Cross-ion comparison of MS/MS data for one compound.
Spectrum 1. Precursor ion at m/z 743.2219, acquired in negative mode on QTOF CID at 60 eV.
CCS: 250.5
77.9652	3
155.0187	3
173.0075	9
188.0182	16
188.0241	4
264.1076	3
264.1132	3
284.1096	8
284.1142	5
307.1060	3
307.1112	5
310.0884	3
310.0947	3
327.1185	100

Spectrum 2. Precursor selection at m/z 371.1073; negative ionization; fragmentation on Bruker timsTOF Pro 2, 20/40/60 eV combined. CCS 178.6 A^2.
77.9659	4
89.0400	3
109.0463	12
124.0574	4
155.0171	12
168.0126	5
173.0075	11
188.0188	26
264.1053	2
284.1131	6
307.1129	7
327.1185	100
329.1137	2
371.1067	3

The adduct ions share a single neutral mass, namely 372.1146 from 743.2219 as [2M-H]-; 372.1146 from 371.1073 as [M-H]-.
Provide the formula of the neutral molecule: C16H21FN2O5S. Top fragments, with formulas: from the [2M-H]- precursor, 327.1185 C15H20FN2O3S-, 188.0182 C7H7FNO2S-, 173.0075 C7H6FO2S-. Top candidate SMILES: Cc1cc(C(=O)O)c(F)c(S(=O)(=O)N2CCCC(CC(N)=O)CC2)c1.
